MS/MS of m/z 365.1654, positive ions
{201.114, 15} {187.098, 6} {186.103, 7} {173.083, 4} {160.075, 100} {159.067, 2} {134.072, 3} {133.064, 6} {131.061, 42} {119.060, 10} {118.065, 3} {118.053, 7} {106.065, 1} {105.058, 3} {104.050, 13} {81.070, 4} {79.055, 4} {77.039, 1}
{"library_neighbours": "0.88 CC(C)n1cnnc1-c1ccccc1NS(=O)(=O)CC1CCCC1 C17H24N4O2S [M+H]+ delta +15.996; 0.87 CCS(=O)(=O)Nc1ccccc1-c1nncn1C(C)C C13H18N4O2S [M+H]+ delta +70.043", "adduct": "[M+H]+", "formula": "C17H24N4O3S", "fragments": "201.114 C11H13N4+; 187.098 C10H11N4+; 186.103 C11H12N3+; 81.070 C6H9+; 79.055 C6H7+", "smiles": "CC(C)n1cnnc1-c1ccccc1NS(=O)(=O)CC1CCCCO1", "name": "1-(oxan-2-yl)-N-{2-[4-(propan-2-yl)-4H-1,2,4-triazol-3-yl]phenyl}methanesulfonamide", "instrument": "Bruker timsTOF Pro 2", "collision_energy": "60 eV", "ccs": "183.8"}
